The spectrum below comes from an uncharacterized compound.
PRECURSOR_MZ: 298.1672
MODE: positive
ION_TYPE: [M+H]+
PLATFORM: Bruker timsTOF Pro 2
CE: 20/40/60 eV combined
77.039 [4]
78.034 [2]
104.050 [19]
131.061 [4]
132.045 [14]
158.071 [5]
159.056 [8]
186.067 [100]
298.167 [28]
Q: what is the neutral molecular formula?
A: C16H19N5O
Q: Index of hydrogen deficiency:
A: 10
Q: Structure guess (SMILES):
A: C1NCC2C1CCN2C(=O)c1ccc(-n2cncn2)cc1C
